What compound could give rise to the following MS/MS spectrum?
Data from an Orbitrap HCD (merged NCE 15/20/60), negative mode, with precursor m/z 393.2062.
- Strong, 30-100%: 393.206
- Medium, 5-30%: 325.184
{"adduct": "[M+Cl]-", "formula": "C20H30N4O2", "smiles": "C(=O)(CC1CCCCC1)NC(C)C(=O)NC1CCN(c2ccccn2)C1"}
